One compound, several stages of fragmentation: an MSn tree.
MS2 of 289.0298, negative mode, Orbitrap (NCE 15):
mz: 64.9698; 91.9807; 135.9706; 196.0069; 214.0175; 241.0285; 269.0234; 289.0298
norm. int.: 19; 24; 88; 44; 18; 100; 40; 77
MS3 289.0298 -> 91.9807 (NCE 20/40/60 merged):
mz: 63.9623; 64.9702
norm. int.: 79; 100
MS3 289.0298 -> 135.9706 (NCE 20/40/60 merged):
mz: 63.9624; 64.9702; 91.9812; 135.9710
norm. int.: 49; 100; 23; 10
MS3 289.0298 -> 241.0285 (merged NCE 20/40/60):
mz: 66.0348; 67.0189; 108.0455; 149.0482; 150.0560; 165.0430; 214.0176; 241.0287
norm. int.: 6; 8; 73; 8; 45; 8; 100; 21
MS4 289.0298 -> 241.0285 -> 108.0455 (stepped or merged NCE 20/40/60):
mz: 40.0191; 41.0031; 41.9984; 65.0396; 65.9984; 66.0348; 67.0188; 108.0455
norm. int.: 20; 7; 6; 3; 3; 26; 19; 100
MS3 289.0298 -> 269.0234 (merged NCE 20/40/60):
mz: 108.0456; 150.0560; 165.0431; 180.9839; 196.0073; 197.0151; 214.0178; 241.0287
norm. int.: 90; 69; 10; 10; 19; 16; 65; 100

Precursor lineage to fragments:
C10H10FN2O5S- -(C9H8FNO3)-> CH2NO2S-
C10H10FN2O5S- -(C8H8FNO)-> C2H2NO4S-
C10H10FN2O5S- -(CHFO)-> C9H9N2O4S-
C10H10FN2O5S- -(FH)-> C10H9N2O5S-
State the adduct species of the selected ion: [M-H]-. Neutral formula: C10H11FN2O5S. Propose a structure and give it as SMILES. CC(=O)Nc1ccc(S(=O)(=O)NCC(=O)O)c(F)c1.
